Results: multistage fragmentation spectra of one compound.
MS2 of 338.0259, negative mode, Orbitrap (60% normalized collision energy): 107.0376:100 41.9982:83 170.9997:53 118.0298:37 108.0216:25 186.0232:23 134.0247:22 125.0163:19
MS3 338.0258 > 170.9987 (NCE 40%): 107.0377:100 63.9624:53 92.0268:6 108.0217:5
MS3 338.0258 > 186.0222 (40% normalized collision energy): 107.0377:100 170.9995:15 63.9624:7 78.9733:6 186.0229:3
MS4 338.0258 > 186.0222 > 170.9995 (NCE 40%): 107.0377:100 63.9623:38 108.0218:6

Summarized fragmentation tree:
C15H13ClNO4S- -(C9H8ClO)-> C6H5NO3S-
C15H13ClNO4S- -(C8H5ClO)-> C7H8NO3S- -(CH3)-> C6H5NO3S-
Adduct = [M-H]-
Formula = C15H14ClNO4S
Smiles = COc1ccc(S(=O)(=O)NC(=O)Cc2ccc(Cl)cc2)cc1
